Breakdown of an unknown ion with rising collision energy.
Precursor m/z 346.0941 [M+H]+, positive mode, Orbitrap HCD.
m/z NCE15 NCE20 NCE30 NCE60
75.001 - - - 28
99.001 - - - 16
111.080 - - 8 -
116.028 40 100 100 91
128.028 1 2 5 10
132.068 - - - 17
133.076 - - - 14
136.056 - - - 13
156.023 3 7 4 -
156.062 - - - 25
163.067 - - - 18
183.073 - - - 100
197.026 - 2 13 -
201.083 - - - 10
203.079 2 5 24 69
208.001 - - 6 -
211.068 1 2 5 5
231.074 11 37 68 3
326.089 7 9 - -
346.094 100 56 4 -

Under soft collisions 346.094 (C13H15F3N5OS+) leads; under hard collisions 183.073 (C9H9F2N2+) leads.
FORMULA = C13H14F3N5OS
SMILES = Cc1nnc(NC(=O)Cn2nc(C(F)(F)F)c3c2CCCC3)s1
